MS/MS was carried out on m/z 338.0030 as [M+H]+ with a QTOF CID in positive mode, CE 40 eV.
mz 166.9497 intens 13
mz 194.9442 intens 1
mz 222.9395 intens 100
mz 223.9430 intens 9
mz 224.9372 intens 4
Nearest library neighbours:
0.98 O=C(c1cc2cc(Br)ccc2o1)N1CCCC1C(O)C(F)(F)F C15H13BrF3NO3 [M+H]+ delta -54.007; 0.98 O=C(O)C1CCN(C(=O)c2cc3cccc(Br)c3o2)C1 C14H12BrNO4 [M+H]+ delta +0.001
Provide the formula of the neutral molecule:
C14H12BrNO4
What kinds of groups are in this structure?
carboxylic acid; amide; benzene ring; pyrrolidine; furan; aryl bromide
Proposed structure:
O=C(O)C1CCCN1C(=O)c1cc2cccc(Br)c2o1
